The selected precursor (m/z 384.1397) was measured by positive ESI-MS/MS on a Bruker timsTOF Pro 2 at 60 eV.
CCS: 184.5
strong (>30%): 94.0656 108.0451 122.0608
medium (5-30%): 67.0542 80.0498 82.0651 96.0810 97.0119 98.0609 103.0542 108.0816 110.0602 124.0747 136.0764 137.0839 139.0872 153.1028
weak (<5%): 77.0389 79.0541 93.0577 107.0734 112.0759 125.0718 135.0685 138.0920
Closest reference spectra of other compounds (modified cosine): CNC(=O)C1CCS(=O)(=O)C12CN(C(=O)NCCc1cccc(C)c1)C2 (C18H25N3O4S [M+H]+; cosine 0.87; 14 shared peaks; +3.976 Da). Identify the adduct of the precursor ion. [M+H]+. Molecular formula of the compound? C17H22FN3O4S. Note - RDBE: 8. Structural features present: amide; sulfone; urea; benzene ring; aryl fluoride. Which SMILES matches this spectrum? CNC(=O)C1CCS(=O)(=O)C12CN(C(=O)NCCc1cccc(F)c1)C2.
